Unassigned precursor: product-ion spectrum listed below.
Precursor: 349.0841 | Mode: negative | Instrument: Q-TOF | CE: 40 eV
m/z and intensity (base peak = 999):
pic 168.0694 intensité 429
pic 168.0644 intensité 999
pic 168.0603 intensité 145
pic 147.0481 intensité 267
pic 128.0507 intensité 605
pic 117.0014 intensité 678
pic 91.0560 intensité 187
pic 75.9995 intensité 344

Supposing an [M-H]- ion, M works out to 349.0841 + 1.0073 = 350.0914 Da.
115 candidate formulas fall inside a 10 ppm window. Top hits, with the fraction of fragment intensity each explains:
C14H17F3N2O3S +0.5 ppm, 100%
C12H14N8O3S +1.2 ppm, 100%
C10H19N6O4PS -3.5 ppm, 100%
Same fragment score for C14H17F3N2O3S and C12H14N8O3S; reported formula C14H17F3N2O3S (error +0.5 ppm, RDBE 6).
Candidate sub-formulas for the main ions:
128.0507 C9H6N-, loss of C5H10F3NO3S
117.0014 C4H5O2S-, loss of C10H11F3N2O
75.9995 C2F2N-, loss of C12H16FNO3S
Fragment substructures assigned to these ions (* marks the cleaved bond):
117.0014 *C1CCS(=O)(=O)C1
The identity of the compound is O=C(NC1CCS(=O)(=O)C1)NC(Cc1ccccc1)C(F)(F)F, formula C14H17F3N2O3S.
